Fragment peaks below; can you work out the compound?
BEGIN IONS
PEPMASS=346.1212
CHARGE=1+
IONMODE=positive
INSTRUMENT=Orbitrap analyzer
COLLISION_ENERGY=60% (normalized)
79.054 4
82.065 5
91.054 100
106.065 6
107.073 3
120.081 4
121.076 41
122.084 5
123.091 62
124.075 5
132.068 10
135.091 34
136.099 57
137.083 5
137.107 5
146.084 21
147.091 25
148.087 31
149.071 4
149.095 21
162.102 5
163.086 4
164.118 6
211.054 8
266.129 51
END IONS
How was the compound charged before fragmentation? [M+H]+
Composition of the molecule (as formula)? C17H19N3O3S
Inferred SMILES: Cc1cc2c(cc1NC(=O)Cc1ccccc1)N(C)S(=O)(=O)N2C
